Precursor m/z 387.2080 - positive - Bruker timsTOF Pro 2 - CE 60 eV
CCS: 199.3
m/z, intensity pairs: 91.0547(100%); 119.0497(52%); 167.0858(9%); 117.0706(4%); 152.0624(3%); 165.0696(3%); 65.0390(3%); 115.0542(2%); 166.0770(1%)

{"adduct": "[M+H]+", "formula": "C25H26N2O2", "smiles": "Cc1ccccc1C(=O)NCC(=O)NCCC(c1ccccc1)c1ccccc1"}
